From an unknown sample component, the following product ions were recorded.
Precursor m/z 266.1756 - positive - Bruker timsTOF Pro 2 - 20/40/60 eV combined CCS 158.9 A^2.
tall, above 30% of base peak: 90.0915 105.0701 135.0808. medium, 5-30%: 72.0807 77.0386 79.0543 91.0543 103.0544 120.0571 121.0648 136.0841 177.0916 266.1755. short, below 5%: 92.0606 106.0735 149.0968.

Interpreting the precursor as [M+H]+ gives M = 266.1756 - 1.0073, i.e. 265.1683 Da.
For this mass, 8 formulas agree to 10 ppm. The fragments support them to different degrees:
C15H23NO3 +2.0 ppm, 94%
C13H20FN5 -7.4 ppm, 34%
C8H20FN7O2 +7.8 ppm, 59%
Taking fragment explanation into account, C15H23NO3 ranks highest (+2.0 ppm; RDBE 5).
Explaining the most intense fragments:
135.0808 C9H11O+, loss of C6H13NO2
121.0648 C8H9O+, loss of C7H15NO2
120.0571 C8H8O+, loss of C7H16NO2
105.0701 C8H9+, loss of C7H15NO3
103.0544 C8H7+, loss of C7H17NO3
91.0543 C7H7+, loss of C8H17NO3; benzyl/tropylium
90.0915 C4H12NO+, loss of C11H12O2
79.0543 C6H7+, loss of C9H17NO3
77.0386 C6H5+, loss of C9H19NO3; phenyl
Fragment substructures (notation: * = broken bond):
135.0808 *C(C)c1cccc(OC)c1
105.0701 *c1cccc(C(*)C)c1
103.0544 *c1cccc(C(*)C)c1
90.0915 *NC(CC)CO
Structure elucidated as CCC(CO)NC(=O)CC(C)c1cccc(OC)c1; its formula is C15H23NO3.
